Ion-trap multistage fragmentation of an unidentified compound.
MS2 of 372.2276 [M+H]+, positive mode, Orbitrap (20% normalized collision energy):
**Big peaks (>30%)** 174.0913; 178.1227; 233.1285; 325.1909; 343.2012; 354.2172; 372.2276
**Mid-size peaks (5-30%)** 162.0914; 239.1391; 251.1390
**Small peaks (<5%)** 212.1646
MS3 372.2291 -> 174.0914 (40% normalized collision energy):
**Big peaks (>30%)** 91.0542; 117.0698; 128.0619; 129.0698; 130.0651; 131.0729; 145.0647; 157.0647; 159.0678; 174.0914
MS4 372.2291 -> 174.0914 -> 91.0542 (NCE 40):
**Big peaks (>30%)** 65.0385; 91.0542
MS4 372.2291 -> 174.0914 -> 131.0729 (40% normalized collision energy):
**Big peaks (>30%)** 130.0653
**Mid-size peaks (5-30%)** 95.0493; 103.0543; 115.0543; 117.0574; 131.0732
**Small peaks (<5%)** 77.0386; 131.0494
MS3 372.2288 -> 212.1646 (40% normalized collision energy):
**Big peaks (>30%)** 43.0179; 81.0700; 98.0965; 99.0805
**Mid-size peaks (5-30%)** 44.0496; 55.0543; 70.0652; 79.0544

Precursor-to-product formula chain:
C21H30N3O3+ -(C10H18N2O2)-> C11H12NO+ -(C4H5NO)-> C7H7+
C21H30N3O3+ -(C10H18N2O2)-> C11H12NO+ -(C2H3O)-> C9H9N+
1. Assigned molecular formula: C21H29N3O3
2. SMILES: CC(=O)NCC12CC(C(=O)NCCc3ccccc3)(C1)C1(CCNCC1)O2
